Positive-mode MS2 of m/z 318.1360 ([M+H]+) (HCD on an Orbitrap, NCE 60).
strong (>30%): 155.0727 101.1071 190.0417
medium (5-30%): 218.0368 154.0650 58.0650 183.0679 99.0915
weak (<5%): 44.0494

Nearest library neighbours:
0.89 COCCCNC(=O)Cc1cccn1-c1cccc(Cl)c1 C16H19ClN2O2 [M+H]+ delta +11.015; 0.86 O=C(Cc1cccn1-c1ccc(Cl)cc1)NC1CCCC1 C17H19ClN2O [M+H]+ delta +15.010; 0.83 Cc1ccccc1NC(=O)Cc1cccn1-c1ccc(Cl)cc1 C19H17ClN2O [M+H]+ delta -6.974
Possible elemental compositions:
C12H25F2NO2S2 (-2.4 ppm), C17H20ClN3O (-2.4 ppm), C9H22Cl2FN7 (-3.3 ppm), C11H25Cl2N3O3 (+4.5 ppm); 21 CHNOPSFCl formulas within 5 ppm
So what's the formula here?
C17H20ClN3O
Index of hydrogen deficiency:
9
Record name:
2-[1-(3-CHLOROPHENYL)-1H-PYRROL-2-YL]-1-(4-METHYLPIPERAZIN-1-YL)ETHAN-1-ONE
Propose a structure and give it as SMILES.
CN1CCN(C(=O)Cc2cccn2-c2cccc(Cl)c2)CC1
